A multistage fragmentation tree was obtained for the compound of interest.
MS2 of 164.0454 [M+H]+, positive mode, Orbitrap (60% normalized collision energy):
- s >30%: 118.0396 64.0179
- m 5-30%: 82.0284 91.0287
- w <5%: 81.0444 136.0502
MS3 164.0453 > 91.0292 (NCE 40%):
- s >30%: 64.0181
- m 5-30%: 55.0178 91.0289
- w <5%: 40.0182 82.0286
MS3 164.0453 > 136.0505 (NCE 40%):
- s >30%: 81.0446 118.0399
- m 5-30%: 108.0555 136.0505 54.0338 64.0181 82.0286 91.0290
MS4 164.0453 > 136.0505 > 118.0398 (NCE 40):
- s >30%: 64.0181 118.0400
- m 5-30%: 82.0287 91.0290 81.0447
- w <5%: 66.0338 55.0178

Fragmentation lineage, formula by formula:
C7H6N3O2+ -(CO)-> C6H6N3O+ -(H2O)-> C6H4N3+
FORMULA	C7H5N3O2
NAME	7H-PYRROLO[2,3-D]PYRIMIDINE-4-CARBOXYLIC ACID
SMILES	O=C(O)c1ncnc2[nH]ccc12
